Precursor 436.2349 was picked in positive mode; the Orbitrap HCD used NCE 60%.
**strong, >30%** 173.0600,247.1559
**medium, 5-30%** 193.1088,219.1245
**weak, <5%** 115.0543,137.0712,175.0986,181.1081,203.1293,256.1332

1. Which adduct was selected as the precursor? [M+H]+
2. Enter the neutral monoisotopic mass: 435.2270
3. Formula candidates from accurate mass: C24H29N5O3 (+1.3 ppm), C12H32F2N9O4P (-1.5 ppm), C23H34ClN3O3 (-2.9 ppm); 49 CHNOPSFCl formulas within 5 ppm
4. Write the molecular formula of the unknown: C24H29N5O3
5. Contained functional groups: amide, benzene ring, piperidine, morpholine, furan, pyrimidine
6. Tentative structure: CCc1ccc2occ(C(=O)NC3CCCN(c4cc(N5CCOCC5)ncn4)C3)c2c1
